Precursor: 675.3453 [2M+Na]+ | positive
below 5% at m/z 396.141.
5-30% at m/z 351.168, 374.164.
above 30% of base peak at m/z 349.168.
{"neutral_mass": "326.1776", "formula": "C15H26N4O2S", "instrument": "Bruker timsTOF Pro 2", "collision_energy": "20 eV", "ccs": "249.7"}
